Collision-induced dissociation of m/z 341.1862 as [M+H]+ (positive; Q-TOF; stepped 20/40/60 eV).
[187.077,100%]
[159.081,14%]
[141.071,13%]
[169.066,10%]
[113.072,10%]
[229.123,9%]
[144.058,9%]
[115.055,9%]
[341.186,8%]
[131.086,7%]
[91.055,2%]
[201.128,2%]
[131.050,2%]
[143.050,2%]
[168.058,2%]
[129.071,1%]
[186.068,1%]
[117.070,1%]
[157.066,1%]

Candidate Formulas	C11H26FN6O3P (+0.4 ppm), C20H24N2O3 (+0.7 ppm), C13H30ClN4O2P (-1.7 ppm); 43 CHNOPSFCl formulas within 10 ppm
Formula	C20H24N2O3
Precursor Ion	C20H25N2O3+
Smiles	CC(C)c1ccc2c(c1)C1(CCO2)CC1C(=O)N(C)Cc1ccon1
